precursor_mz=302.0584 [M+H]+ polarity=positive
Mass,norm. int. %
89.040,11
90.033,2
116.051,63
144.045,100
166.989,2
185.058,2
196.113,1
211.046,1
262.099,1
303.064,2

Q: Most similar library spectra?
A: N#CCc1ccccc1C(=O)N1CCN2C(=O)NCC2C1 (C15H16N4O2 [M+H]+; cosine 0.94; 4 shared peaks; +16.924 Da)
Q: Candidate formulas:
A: C14H11N3O3S (-3.3 ppm), C14H8F5NO (-4.9 ppm), C22H7NO (-5.4 ppm); 56 CHNOPSFCl formulas within 10 ppm
Q: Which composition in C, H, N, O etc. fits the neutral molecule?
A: C14H11N3O3S
Q: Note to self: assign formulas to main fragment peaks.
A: 144.045 C9H6NO+; 116.051 C8H6N+
Q: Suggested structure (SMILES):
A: O=C(NCc1nc(C(=O)O)cs1)c1cc2ccccn2c1
Q: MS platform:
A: Bruker timsTOF Pro 2
Q: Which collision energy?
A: 20/40/60 eV combined
Q: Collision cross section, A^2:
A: 164.3
